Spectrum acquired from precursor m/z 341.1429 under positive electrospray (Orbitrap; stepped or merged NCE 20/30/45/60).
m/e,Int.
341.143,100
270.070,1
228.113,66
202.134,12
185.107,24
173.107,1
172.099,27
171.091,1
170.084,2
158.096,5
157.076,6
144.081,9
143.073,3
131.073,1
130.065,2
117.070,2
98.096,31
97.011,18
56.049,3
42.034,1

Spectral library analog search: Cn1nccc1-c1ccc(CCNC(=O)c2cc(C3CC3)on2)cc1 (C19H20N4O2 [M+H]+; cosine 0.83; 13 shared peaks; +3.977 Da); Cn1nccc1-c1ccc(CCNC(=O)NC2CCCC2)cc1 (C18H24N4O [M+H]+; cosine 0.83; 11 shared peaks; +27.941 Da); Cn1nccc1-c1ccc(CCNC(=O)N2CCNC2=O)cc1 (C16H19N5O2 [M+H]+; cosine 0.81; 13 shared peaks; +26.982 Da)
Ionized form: [M+H]+
Chemical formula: C18H20N4OS
Can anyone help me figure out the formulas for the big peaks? 228.113 C13H14N3O+; 185.107 C12H13N2+; 172.099 C11H12N2+
The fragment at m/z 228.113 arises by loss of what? C5H7NS
Compound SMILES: Cn1nccc1-c1ccc(CCNC(=O)NCc2cccs2)cc1
